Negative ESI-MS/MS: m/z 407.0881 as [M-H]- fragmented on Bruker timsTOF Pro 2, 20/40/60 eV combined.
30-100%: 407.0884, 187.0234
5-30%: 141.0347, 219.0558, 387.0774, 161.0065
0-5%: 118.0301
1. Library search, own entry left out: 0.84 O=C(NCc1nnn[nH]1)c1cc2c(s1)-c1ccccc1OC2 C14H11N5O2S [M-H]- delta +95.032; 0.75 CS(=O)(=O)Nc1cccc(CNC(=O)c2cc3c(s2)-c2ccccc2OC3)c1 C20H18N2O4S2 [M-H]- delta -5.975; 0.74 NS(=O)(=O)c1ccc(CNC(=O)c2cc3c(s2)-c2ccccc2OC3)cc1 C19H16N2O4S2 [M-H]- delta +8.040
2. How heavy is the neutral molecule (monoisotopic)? 408.0944
3. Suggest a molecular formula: C22H17FN2O3S
4. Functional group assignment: amide; lactam; benzene ring; piperazine; thiophene; aryl fluoride
5. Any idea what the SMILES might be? c1cccc2c1OCc1cc(C(=O)N3CCNC(=O)C3c3ccccc3F)sc1-2
